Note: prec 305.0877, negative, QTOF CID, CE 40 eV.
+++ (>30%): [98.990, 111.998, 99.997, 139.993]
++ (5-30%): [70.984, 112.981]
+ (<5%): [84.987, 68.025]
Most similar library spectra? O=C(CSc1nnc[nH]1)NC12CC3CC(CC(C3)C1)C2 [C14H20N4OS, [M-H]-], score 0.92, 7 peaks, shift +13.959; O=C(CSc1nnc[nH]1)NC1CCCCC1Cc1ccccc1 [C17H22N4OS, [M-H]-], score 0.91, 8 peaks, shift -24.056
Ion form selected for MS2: [M-H]-
Neutral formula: C14H15FN4OS
Interpret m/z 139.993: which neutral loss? C10H12FN
Does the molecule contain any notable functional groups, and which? amide, thioether, benzene ring, aryl fluoride
Top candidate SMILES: O=C(CSc1nnc[nH]1)N(Cc1ccccc1F)C1CC1
